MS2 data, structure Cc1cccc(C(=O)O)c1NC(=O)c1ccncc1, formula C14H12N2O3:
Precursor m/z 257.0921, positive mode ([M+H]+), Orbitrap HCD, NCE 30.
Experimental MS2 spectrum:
DOMINANT [above 30% of base peak]:
239.081
INTERMEDIATE [5-30%]:
257.092, 213.102
